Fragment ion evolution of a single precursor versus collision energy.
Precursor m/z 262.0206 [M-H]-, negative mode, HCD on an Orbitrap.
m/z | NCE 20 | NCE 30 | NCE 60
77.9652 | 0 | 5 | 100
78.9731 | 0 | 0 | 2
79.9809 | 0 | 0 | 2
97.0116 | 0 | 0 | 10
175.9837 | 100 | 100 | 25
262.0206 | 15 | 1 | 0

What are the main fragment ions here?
77.9652 NO2S-
Provide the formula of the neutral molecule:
C9H13NO4S2
What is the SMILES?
OC(=O)CC(C)NS(=O)(=O)c1sccc1C
